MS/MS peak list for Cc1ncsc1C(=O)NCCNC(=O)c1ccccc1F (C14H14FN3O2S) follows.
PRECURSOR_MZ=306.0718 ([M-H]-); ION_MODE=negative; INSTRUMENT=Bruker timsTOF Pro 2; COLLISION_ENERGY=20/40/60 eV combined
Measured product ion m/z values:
[70.996,100%]
[98.007,86%]
[187.099,9%]
[207.057,90%]
[306.072,68%]
CCS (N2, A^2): 180.5
